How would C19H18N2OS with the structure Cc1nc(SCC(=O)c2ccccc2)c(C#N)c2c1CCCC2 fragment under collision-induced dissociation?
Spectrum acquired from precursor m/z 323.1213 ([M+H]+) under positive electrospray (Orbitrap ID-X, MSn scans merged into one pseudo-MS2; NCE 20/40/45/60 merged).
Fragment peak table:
51.0230 ... 29
65.0385 ... 10
77.0385 ... 25
91.0541 ... 28
95.0490 ... 16
105.0333 ... 34
202.0559 ... 18
203.0638 ... 28
204.0716 ... 15
217.0795 ... 63
218.0873 ... 50
323.1212 ... 100
